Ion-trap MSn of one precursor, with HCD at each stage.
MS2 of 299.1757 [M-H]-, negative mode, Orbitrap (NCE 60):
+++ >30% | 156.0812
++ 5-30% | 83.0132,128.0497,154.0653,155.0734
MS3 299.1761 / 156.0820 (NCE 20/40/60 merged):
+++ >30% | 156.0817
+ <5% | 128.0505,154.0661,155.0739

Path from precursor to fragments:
C18H23N2O2-, minus C7H13NO2 gives C11H10N-
Identify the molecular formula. C18H24N2O2
Annotation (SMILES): CC(C)OCCCN1C(=O)CCC1c1c[nH]c2ccccc12
